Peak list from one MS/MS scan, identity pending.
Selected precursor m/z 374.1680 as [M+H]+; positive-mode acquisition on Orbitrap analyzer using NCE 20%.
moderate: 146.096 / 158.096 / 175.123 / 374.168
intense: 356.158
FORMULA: C17H22F3N3O3
SMILES: CC(C)(NC(=O)C(F)(F)F)C(=O)N1CCC(O)(Cc2ccccn2)CC1
